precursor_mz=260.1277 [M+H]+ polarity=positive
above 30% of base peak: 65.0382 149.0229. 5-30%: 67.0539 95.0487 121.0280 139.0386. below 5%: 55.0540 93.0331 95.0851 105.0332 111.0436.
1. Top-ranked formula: C15H17NO3
2. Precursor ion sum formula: C15H18NO3+
3. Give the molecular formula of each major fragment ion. 149.0229 C8H5O3+, 121.0280 C7H5O2+, 65.0382 C5H5+
4. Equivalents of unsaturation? 8
5. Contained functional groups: carboxylic acid; amide; benzene ring; piperidine; pyrrolidine
6. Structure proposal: CC1(C)C2CN(C(=O)c3ccc(C(=O)O)cc3)CC21
7. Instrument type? Orbitrap ID-X
8. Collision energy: NCE 60
